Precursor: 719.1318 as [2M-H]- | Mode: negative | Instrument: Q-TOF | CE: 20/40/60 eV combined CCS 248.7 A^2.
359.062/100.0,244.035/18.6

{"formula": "C16H13FN4O3S", "precursor_ion": "C32H25F2N8O6S2-"}
